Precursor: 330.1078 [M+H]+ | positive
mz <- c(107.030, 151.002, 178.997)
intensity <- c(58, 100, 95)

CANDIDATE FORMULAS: C11H16ClN7O3 (+0.6 ppm), C17H16FN3OS (+2.2 ppm), C13H16FN3O6 (-5.4 ppm), C20H15N3S (+5.6 ppm); 59 CHNOPSFCl formulas within 10 ppm
FORMULA: C17H16FN3OS
SMILES: O=C(c1cc2c(F)cccc2s1)N1CCCC(n2cccn2)C1
INSTRUMENT: Bruker timsTOF Pro 2
COLLISION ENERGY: 60 eV
CCS: 174.8
